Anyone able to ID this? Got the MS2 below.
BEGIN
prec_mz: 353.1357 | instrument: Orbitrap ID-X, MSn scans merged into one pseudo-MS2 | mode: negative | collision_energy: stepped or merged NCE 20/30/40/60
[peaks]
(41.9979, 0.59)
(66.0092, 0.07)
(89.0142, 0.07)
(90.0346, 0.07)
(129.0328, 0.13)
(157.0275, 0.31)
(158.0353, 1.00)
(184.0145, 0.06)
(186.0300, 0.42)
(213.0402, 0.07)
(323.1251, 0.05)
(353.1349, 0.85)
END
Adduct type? [M-H]-. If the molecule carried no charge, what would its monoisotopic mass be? 354.1440. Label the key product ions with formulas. 323.1251 C16H15N6O2-, 90.0346 C6H4N-. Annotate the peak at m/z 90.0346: C6H4N-. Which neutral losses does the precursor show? CH2O (formaldehyde) to 323.1251. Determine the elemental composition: C17H18N6O3. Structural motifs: aniline nitrogen, benzene ring, piperidine. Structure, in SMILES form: CC1CCCN(c2nc3nonc3nc2Nc2ccc3c(c2)OCO3)C1.
